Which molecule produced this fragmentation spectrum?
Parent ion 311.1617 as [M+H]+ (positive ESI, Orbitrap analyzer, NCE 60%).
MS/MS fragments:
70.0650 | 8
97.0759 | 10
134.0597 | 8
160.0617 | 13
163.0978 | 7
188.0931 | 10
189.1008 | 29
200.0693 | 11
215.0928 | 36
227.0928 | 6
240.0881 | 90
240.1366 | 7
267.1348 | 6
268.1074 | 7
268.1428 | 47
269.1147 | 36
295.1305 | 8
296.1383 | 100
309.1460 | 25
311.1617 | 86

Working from [M+H]+: M = 311.1617 - 1.0073 = 310.1544 Da.
How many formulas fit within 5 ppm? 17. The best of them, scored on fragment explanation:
C8H20ClFN10 -0.2 ppm, 81%
C16H18N6O +0.7 ppm, 97%
C8H19F5N6O +1.2 ppm, 75%
C12H23FN2O6 +1.3 ppm, 86%
Alternative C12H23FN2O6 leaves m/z 189.1008 unexplained; C16H18N6O annotates it as C9H11N5+.
In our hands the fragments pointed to C16H18N6O: +0.7 ppm, RDBE 11.
Fragments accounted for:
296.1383 C15H16N6O+, loss of a methyl radical (CH3)
295.1305 C15H15N6O+, loss of CH4
269.1147 C13H13N6O+, loss of C3H6
268.1074 C13H12N6O+, loss of C3H7
240.0881 C12H10N5O+, loss of pyrrolidine (C4H9N)
189.1008 C9H11N5+, loss of C7H8NO
188.0931 C9H10N5+, loss of C7H9NO
160.0617 C7H6N5+, loss of C9H13NO
70.0650 C4H8N+, loss of C12H11N5O; pyrrolinium (proline/pyrrolidine immonium)
Fragment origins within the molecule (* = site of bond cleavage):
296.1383 *Oc1ccc(Nc2nc(N3CCCC3)nc3[nH]ncc23)cc1
295.1305 *Oc1ccc(Nc2nc(N3CCCC3)nc3[nH]ncc23)cc1
240.0881 *c1nc(Nc2ccc(OC)cc2)c2cn[nH]c2n1
189.1008 *c1nc(N2CCCC2)nc2[nH]ncc12
Correct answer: c1cc(Nc2nc(N3CCCC3)nc3[nH]ncc23)ccc1OC with formula C16H18N6O
